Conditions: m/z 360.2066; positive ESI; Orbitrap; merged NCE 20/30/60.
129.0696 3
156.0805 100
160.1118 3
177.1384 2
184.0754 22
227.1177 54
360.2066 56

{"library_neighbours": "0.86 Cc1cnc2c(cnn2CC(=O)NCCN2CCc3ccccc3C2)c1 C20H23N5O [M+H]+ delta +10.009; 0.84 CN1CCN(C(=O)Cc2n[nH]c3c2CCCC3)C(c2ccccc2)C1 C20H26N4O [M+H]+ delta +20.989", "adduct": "[M+H]+", "neutral_mass": "359.1998", "formula": "C23H25N3O", "fragments": "227.1177 C14H15N2O+; 184.0754 C12H10NO+; 160.1118 C11H14N+; 156.0805 C11H10N+; 129.0696 C10H9+", "smiles": "O=C(Cc1cccn1-c1ccccc1)NCCN1CCc2ccccc2C1", "name": "2-(1-PHENYL-1H-PYRROL-2-YL)-N-[2-(1,2,3,4-TETRAHYDROISOQUINOLIN-2-YL)ETHYL]ACETAMIDE"}
